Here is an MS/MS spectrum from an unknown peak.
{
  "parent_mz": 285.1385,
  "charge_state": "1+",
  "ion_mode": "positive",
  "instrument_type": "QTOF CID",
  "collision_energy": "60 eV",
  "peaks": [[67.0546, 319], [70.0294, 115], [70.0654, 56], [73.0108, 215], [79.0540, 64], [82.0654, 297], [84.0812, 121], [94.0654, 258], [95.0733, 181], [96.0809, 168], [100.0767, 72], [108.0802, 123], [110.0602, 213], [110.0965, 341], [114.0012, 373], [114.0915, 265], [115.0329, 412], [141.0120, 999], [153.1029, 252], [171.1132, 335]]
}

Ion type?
[M+H]+
What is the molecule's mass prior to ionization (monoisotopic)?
284.1307
Q: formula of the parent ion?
C12H21N4O2S+
Which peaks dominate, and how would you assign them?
171.1132 C8H15N2O2+; 141.0120 C5H5N2OS+; 115.0329 C4H7N2S+; 110.0965 C7H12N+; 67.0546 C5H7+
Determine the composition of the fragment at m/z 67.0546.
C5H7+
Mass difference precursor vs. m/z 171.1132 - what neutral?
C4H6N2S
Anyone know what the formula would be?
C12H20N4O2S
From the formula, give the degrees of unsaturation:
5
Which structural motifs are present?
alcohol; tertiary amine; urea; piperidine; thiazole
Give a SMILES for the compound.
Cc1csc(NC(=O)NCC2(O)CCN(C)CC2)n1
